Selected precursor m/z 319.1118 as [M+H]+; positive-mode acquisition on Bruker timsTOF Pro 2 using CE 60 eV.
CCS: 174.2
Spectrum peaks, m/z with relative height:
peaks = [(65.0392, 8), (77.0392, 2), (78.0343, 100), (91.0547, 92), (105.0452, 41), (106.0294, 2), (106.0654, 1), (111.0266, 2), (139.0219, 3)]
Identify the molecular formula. C16H18N2O3S
Substructures: amide; benzene ring; pyridine
Structure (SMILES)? Cc1ccc(S(=O)(=O)CC(C)NC(=O)c2ccccn2)cc1
